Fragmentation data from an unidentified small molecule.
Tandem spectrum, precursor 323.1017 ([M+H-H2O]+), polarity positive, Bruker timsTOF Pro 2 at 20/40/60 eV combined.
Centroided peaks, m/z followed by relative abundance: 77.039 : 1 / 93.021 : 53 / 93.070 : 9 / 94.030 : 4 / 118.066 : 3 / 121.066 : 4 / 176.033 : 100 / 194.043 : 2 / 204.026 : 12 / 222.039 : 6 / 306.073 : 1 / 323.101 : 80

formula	C16H15F3N2O3
groups	amide; alcohol; benzene ring; pyridine; trifluoromethyl
smiles	O=C(NCc1ccccc1CO)c1cccc(OCC(F)(F)F)n1
